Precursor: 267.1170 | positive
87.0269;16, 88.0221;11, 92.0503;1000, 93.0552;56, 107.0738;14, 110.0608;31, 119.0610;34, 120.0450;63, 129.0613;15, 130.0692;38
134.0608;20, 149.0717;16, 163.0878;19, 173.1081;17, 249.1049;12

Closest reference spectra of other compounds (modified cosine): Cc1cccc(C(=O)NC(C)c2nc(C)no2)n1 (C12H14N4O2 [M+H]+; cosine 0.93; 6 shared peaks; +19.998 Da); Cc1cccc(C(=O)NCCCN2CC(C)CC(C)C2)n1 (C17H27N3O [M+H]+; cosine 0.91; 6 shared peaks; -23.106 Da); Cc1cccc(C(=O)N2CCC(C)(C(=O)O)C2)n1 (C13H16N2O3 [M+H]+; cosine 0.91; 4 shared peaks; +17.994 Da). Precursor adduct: [M+H]+. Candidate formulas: C13H15F5 (+1.2 ppm), C13H18N2O2S (+3.1 ppm), C11H23O3PS (-3.1 ppm), C11H20FO4P (+5.3 ppm); 21 CHNOPSFCl formulas within 10 ppm. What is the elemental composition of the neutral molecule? C13H18N2O2S. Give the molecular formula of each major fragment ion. 130.0692 C6H12NS+; 120.0450 C7H6NO+; 119.0610 C7H7N2+; 110.0608 C6H8NO+; 92.0503 C6H6N+. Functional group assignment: amide, pyridine. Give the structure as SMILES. Cc1cccc(C(=O)N2CCS(=O)CC(C)C2)n1. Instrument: Bruker timsTOF Pro 2. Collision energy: 40 eV. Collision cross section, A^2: 154.6.
